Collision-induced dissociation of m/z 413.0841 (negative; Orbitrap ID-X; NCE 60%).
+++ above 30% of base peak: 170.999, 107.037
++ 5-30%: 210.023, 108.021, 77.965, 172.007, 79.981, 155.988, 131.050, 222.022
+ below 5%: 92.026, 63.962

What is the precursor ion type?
[M-H]-
Neutral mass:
414.0919
Which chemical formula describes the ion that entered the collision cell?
C17H21N2O6S2-
For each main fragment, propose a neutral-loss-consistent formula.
210.023 C9H8NO3S-; 170.999 C6H5NO3S-; 77.965 NO2S-
Formula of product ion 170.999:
C6H5NO3S-
From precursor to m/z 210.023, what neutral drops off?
C8H13NO3S
Which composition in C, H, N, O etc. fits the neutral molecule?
C17H22N2O6S2
What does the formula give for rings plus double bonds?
8
Class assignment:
Benzenoids / Benzene and substituted derivatives
Which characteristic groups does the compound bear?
amide, alcohol, sulfonamide, thioether, benzene ring, alkyne
So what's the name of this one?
Apratastat
Suggested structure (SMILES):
CC1(C)SCCN(S(=O)(=O)c2ccc(OCC#CCO)cc2)C1C(=O)NO
